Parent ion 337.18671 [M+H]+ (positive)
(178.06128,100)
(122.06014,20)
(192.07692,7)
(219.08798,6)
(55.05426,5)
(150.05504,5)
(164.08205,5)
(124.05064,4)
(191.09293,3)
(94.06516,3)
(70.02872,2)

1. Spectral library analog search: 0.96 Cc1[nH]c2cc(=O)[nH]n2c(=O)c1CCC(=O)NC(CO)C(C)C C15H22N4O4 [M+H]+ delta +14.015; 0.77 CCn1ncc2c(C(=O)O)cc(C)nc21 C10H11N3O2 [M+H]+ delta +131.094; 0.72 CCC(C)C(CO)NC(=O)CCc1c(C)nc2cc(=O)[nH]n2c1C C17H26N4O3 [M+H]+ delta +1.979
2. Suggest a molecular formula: C16H24N4O4
3. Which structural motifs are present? amide, alcohol, pyrazole, pyrimidine
4. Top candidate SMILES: Cc1[nH]c2cc(=O)[nH]n2c(=O)c1CCC(=O)NC(CO)C(C)CC
5. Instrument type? Orbitrap ID-X
6. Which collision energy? NCE 60
